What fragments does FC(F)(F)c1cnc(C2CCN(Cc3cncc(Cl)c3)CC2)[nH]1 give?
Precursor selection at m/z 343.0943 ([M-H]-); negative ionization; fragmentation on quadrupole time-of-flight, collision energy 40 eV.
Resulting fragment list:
m/z: 343.0957; 216.0761; 161.0333; 230.0910; 188.0477; 175.0489; 187.0489; 174.0398
Rel. Int.: 1.00; 0.97; 0.63; 0.25; 0.11; 0.09; 0.07; 0.07
ann: C15H15ClF3N4-; C9H9F3N3-; C6H4F3N2-; C10H11F3N3-; -; C7H6F3N2-; C8H6F3N2-; C7H5F3N2-
Ion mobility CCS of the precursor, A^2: 181.7
